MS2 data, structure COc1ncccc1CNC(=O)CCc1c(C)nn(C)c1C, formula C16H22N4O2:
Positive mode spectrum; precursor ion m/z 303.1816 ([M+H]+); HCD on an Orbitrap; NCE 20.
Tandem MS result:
High: 122.0599,303.1815
Mid: 123.0915,165.1022
Low: 110.0599,139.0865
